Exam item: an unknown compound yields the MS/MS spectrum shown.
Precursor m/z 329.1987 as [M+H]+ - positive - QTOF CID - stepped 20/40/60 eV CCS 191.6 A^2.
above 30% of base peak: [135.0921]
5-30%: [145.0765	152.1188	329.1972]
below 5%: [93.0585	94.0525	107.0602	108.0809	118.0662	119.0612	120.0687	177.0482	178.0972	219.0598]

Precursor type [M+H]+; M(neutral) = 329.1987 - 1.0073 = 328.1914 Da.
Candidates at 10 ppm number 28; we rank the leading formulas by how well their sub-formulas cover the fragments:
C11H24N10S +2.5 ppm, 97%
C18H24N4O2 +4.6 ppm, 96%
C13H22F2N8 -6.5 ppm, 96%
NOTE: C18H24N4O2 and C11H24N10S tie on coverage -> reporting C18H24N4O2 (+4.6 ppm, RDBE 9)
Given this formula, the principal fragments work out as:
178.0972 C9H12N3O+, loss of C9H13NO
152.1188 C8H14N3+, loss of C10H11NO2
145.0765 C9H9N2+, loss of C9H16N2O2
135.0921 C8H11N2+, loss of C10H14N2O2
119.0612 C7H7N2+, loss of C11H18N2O2
Product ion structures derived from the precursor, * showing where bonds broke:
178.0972 *C(=O)NCc1cn2c(n1)CCCC2
152.1188 *NCc1cn2c(n1)CCCC2
135.0921 *Cc1cn2c(n1)CCCC2
119.0612 *c1cn2c(n1)CCCC2
Solution: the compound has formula C18H24N4O2 and SMILES CCCOc1cccc(NC(=O)NCc2cn3c(n2)CCCC3)c1.
